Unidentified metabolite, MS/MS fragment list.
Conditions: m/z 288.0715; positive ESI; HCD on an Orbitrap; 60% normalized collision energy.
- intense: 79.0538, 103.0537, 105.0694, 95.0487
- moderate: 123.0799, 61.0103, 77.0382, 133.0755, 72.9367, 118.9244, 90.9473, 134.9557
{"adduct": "[M+H]+", "formula": "C12H17NO3S2", "smiles": "CCc1cccc(S(=O)(=O)N=S2(=O)CCCC2)c1"}
